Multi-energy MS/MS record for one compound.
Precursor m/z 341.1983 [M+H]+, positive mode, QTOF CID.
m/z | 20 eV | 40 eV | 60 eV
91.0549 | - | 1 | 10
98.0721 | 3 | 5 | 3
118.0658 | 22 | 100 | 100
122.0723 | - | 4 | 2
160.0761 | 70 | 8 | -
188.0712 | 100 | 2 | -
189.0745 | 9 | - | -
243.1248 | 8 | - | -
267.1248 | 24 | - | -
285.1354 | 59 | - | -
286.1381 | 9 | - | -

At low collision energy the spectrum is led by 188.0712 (C11H10NO2+); at high energy, 118.0658 (C8H8N+) takes over.
Q: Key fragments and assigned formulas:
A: 285.1354 C15H17N4O2+, 267.1248 C15H15N4O+, 188.0712 C11H10NO2+, 160.0761 C10H10NO+, 118.0658 C8H8N+
Q: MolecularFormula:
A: C19H24N4O2
Q: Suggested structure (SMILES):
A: c1ccc2c(c1)N(C(C)=O)C(C(=O)Nc1cc(C)nn1C(C)(C)C)C2
Q: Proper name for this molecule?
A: (2S)-1-acetyl-N-(1-tert-butyl-3-methyl-1H-pyrazol-5-yl)-2,3-dihydro-1H-indole-2-carboxamide
